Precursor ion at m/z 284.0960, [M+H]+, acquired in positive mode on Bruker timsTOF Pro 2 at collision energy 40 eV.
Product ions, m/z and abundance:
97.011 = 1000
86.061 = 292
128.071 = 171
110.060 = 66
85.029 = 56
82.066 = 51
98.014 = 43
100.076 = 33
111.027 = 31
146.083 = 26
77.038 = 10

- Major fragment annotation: 128.071 C6H10NO2+, 111.027 C6H7S+, 110.060 C6H8NO+, 100.076 C5H10NO+, 97.011 C5H5S+, 86.061 C4H8NO+, 85.029 C4H5O2+, 82.066 C5H8N+
- Assigned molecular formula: C13H17NO4S
- Ring/double-bond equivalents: 6
- Which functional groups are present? carboxylic acid, amide, morpholine, thiophene
- SMILES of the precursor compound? O=C(O)CC1CN(C(=O)CCc2cccs2)CCO1
